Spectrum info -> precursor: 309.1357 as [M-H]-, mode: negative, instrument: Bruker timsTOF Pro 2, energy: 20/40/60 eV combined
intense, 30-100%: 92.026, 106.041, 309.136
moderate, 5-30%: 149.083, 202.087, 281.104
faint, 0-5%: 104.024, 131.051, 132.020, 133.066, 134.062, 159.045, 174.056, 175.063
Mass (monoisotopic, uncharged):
310.1430
Possible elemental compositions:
C17H18N4O2 (0.0 ppm), C12H19ClN8 (+2.8 ppm), C12H24FN2O4P (-9.0 ppm); 32 CHNOPSFCl formulas within 10 ppm
Neutral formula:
C17H18N4O2
Key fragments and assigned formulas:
281.104 C15H13N4O2-, 202.087 C12H12NO2-, 159.045 C10H7O2-, 149.083 C7H9N4-, 106.041 C5H4N3-, 92.026 C4H2N3-
Annotation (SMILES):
COc1cccc(C2CCCN2C(=O)Cn2ccnc2C#N)c1
